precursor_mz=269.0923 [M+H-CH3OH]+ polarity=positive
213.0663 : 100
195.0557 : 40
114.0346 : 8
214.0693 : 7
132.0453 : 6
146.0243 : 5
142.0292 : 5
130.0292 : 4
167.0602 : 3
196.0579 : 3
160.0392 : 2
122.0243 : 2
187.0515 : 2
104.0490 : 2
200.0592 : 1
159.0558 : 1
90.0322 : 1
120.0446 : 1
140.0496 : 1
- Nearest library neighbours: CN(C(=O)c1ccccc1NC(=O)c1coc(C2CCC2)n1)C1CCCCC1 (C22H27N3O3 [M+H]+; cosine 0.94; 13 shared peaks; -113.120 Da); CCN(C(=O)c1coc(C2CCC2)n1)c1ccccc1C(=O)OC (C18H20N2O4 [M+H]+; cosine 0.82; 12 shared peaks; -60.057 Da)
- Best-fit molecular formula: C16H16N2O4
- Can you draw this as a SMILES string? COC(=O)c1ccccc1NC(=O)c1coc(C2CCC2)n1
- Which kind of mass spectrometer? Bruker timsTOF Pro 2
- Energy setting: 40 eV
- Collision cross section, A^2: 173.6
